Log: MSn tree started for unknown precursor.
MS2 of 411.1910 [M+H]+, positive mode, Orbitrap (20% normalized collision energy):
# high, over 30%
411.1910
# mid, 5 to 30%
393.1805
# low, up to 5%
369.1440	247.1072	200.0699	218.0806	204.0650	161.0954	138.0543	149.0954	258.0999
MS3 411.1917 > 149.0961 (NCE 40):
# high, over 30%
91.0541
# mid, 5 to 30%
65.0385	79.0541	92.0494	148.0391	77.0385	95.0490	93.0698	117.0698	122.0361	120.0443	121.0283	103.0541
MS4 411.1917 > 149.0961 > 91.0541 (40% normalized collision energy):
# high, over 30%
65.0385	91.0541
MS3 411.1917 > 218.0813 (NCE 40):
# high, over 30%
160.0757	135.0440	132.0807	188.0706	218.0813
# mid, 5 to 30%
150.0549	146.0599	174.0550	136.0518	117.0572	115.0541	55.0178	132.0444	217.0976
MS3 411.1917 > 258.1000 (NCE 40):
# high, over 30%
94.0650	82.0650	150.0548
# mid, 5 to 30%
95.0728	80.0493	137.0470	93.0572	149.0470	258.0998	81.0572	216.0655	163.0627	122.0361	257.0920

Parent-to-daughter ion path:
C23H27N2O5+ -(C13H14N2O4)-> C10H13O+ -(C3H6O)-> C7H7+
C23H27N2O5+ -(C11H15NO2)-> C12H12NO3+
C23H27N2O5+ -(C9H13O2)-> C14H14N2O3+
Q: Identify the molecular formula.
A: C23H26N2O5
Q: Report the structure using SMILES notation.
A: CC(C)c1ccc(OCC(=O)NCC2CC(=O)N(c3ccc4c(c3)OCO4)C2)cc1
